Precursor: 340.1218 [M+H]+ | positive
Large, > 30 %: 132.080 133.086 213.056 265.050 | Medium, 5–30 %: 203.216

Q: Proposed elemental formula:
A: C16H21NO5S
Q: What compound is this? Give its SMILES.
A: CC(C)CS(=O)(=O)CC(=O)N1CCc2ccccc2C1C(=O)O
Q: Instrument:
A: Bruker timsTOF Pro 2
Q: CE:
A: 40 eV
Q: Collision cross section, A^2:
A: 256.4
